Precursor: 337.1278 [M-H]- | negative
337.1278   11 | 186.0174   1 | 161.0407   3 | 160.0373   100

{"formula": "C16H17F3N4O", "groups": "amide; pyridine; pyrazole; trifluoromethyl", "smiles": "Cn1nc2c(c1NC(=O)Cc1cccc(C(F)(F)F)n1)CCCC2", "instrument": "Bruker timsTOF Pro 2", "collision_energy": "20 eV", "ccs": "182.0"}
